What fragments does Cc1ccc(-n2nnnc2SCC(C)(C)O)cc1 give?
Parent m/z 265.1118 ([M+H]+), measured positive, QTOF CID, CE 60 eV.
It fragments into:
**above 30% of base peak** 77.0386 [C6H5+], 91.0544 [C7H7+], 104.0499, 106.0657, 131.0604, 163.0327
**5-30%** 65.0378, 78.0339, 78.0460 [C6H6+], 79.0544 [C6H7+], 92.0491, 94.0650, 119.0612, 133.0753, 136.0221, 150.0253
Collision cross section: 159.4
